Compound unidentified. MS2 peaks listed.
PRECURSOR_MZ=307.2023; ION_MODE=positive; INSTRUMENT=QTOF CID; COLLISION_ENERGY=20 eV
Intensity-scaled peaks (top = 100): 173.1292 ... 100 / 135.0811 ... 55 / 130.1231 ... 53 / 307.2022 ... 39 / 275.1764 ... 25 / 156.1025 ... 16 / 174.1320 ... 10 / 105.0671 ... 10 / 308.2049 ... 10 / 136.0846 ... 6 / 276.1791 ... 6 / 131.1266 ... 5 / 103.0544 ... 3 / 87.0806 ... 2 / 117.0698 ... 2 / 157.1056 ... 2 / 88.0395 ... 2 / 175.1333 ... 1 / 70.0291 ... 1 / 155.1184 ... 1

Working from [M+H]+: M = 307.2023 - 1.0073 = 306.1950 Da.
Within 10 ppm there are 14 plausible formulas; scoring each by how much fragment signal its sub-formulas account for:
C14H27FN2O4 -1.5 ppm, 67%
C17H26N2O3 +2.2 ppm, 87%
C11H27N6O2P +5.6 ppm, 65%
C10H23FN8O2 +7.3 ppm, 65%
C17H26N2O3 (+2.2 ppm, RDBE 6) gives the best fit to the product ions.
Product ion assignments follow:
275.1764 C16H23N2O2+, loss of methanol (CH4O)
173.1292 C8H17N2O2+, loss of C9H10O
156.1025 C8H14NO2+, loss of C9H13NO
135.0811 C9H11O+, loss of C8H16N2O2
130.1231 C7H16NO+, loss of C10H11NO2
These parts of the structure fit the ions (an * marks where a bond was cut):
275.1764 *CC(NC(=O)N1CCOC(C)(CC)C1)c1ccccc1
173.1292 *NC(=O)N1CCOC(C)(CC)C1
156.1025 *C(=O)N1CCOC(C)(CC)C1
135.0811 *C(COC)c1ccccc1
Taken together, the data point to 2-ethyl-N-(2-methoxy-1-phenylethyl)-2-methylmorpholine-4-carboxamide (C17H26N2O3; C(=O)(NC(COC)c1ccccc1)N1CCOC(C)(CC)C1).
